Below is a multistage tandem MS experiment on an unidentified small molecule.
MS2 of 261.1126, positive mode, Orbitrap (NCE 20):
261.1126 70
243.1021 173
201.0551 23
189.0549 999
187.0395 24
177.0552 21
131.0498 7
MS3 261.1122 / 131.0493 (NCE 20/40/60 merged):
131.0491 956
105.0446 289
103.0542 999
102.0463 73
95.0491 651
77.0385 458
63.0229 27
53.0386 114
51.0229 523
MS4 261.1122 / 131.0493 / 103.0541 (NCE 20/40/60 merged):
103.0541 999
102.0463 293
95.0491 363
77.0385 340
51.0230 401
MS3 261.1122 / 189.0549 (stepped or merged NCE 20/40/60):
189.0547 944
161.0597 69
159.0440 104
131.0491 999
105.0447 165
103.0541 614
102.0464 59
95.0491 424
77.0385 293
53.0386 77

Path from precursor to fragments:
C15H17O4+, minus C6H10O3 gives C9H7O+, minus CO gives C8H7+
C15H17O4+, minus C4H8O gives C11H9O3+
adduct	[M+H-H2O]+
formula	C15H18O5
np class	Shikimates and Phenylpropanoids; Coumarins; Simple coumarins
name	Meranzin
smiles	COc1ccc2ccc(=O)oc2c1CC(O)C(C)(C)O
